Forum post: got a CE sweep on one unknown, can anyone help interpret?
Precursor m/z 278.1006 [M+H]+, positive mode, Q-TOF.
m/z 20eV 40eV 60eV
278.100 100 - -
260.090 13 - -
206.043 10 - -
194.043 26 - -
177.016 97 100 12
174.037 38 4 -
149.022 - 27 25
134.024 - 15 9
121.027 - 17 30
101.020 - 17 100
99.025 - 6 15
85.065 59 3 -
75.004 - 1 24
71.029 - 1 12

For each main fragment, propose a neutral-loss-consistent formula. 260.090 C12H13F3NO2+, 206.043 C8H7F3NO2+, 194.043 C7H7F3NO2+, 177.016 C7H4F3O2+, 174.037 C7H6F2NO2+, 149.022 C6H4F3O+, 121.027 C5H4F3+, 85.065 C5H9O+. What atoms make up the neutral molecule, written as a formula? C12H14F3NO3. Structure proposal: c1(C(=O)NCC2CCCO2)cc(C)oc1C(F)(F)F.
